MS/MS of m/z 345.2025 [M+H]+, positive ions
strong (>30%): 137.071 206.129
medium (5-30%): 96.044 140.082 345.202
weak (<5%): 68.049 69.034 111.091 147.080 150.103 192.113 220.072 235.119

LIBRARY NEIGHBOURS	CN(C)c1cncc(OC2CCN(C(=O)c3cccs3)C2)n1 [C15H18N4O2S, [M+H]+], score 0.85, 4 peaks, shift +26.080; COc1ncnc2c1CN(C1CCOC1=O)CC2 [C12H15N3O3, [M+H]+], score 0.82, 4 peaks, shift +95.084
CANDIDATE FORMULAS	C13H29FN2O7 (-1.9 ppm), C17H24N6O2 (-2.5 ppm), C9H26ClFN10O (-3.3 ppm), C18H33O2PS (+3.9 ppm), C11H29ClN6O4 (+3.9 ppm); 19 CHNOPSFCl formulas within 5 ppm
FORMULA	C17H24N6O2
SMILES	Cc1nn(C)c(C)c1C(=O)N1CCC(Oc2ccc(N(C)C)nn2)C1
INSTRUMENT	Orbitrap ID-X
COLLISION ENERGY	merged NCE 20/30/60
